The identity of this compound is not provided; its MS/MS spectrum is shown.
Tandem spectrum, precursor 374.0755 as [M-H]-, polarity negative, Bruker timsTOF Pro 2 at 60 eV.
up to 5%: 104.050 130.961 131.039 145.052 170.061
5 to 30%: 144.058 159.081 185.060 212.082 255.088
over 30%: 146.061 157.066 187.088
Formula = C16H17N5O2S2
Smiles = CCSc1nnc(NC(=O)c2cc(-c3ccc(C)c(C)c3O)n[nH]2)s1
Name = N-[5-(ethylsulfanyl)-1,3,4-thiadiazol-2-yl]-3-(2-hydroxy-3,4-dimethylphenyl)-1H-pyrazole-5-carboxamide
